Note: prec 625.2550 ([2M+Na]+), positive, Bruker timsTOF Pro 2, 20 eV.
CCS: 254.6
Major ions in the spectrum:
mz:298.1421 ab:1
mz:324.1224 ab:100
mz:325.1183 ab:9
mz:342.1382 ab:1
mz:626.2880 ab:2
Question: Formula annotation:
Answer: C15H16FN5O
Question: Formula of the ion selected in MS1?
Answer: C30H32F2N10NaO2+
